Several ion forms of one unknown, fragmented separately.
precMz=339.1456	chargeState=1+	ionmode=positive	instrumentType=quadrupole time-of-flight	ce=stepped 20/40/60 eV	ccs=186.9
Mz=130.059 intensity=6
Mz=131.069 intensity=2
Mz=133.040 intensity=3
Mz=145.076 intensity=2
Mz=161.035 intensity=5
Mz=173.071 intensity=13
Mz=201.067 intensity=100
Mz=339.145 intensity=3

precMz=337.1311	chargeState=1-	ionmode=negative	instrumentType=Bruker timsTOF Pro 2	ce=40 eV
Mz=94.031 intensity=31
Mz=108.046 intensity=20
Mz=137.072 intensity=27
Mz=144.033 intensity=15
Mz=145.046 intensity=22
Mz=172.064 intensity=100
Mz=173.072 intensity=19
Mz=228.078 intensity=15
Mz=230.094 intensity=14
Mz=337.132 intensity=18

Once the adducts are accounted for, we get 338.1383 from 339.1456 as [M+H]+; 338.1384 from 337.1311 as [M-H]-.
- Identify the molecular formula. C18H18N4O3
- What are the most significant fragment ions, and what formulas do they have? from the [M+H]+ precursor, 201.067 C11H9N2O2+; 173.071 C10H9N2O+; 161.035 C8H5N2O2+; 133.040 C7H5N2O+
- Structure, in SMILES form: O=c1[nH]c2cc(C(=O)N(C)Cc3cccc(=O)[nH]3)ccc2n1C1CC1
